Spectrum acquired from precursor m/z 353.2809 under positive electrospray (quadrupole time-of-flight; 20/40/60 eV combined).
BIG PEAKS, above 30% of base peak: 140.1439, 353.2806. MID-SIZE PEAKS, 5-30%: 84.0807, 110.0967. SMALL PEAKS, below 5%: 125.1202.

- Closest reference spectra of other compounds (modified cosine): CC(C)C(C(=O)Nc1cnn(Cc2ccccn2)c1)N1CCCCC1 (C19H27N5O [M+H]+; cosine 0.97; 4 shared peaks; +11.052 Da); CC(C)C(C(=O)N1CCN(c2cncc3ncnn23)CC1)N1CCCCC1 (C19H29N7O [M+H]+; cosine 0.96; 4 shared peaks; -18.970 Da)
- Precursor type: [M+H]+
- Best-fit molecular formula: C20H36N2O3
- Which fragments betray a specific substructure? 84.0807 = tetrahydropyridinium (piperidine type)
- Give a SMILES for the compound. CCOC1CC(NC(=O)C(C(C)C)N2CCCCC2)C12CCOCC2
